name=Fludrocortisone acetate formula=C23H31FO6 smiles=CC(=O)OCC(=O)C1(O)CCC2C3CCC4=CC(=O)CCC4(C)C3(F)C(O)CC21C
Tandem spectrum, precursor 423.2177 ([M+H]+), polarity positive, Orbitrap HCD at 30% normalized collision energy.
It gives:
43.0176 : 0.32 | 101.0228 : 0.39 | 181.1018 : 0.43 | 213.1271 : 0.28 | 239.1425 : 1.00 | 257.1527 : 0.31 | 265.1581 : 0.48 | 267.1737 : 0.25 | 307.1692 : 0.43 | 325.1796 : 0.52 | 343.1898 : 0.36 | 423.2176 : 0.68
